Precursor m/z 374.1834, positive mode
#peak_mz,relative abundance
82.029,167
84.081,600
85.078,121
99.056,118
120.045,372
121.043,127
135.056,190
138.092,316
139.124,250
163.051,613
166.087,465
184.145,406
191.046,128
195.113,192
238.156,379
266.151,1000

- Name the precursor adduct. [M+H]+
- Neutral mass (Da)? 373.1750
- Best-fit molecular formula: C18H23N5O4
- Annotated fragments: 238.156 C12H20N3O2+; 184.145 C9H18N3O+; 166.087 C9H12NO2+; 163.051 C8H7N2O2+; 84.081 C5H10N+
- SMILES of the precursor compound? O=C(CCc1nc(-c2ccco2)no1)N1CCCC(N2CCNCC2=O)C1
- MS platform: Bruker timsTOF Pro 2
- Which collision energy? 40 eV
- Collision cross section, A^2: 179.4
